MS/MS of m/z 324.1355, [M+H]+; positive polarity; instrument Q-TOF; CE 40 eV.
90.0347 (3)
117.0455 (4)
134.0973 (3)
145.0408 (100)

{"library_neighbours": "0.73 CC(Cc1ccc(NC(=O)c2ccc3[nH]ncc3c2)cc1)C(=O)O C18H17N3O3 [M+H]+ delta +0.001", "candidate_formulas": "C7H20ClF2N7O3 (-0.6 ppm), C18H17N3O3 (+3.8 ppm), C10H18F5N3O3 (+4.3 ppm), C18H17F4N (-4.6 ppm), C13H15F2N7O (-7.4 ppm); 40 CHNOPSFCl formulas within 10 ppm", "formula": "C18H17N3O3", "rdbe": "12", "smiles": "CCC(NC(=O)c1cnn2ccccc12)(C(=O)O)c1ccccc1"}
